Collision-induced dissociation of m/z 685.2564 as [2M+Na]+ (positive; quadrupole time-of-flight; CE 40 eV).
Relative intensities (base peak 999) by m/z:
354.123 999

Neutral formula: C17H18FN3O3
What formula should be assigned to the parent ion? C34H36F2N6NaO6+
Index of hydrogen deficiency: 10
